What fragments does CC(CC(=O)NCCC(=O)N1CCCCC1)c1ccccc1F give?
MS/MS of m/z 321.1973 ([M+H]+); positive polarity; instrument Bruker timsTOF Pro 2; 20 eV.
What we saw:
strong (>30%): 86.0966 [C5H12N+] 140.1078 [C8H14NO+] 157.1343 [C8H17N2O+] 236.1088 [C13H15FNO2+] 321.1977 [C18H26FN2O2+]
medium (5-30%): 123.0608 [C8H8F+] 165.0717 [C10H10FO+] 194.0983 [C11H13FNO+]
weak (<5%): 206.0090
CCS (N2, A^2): 173.3
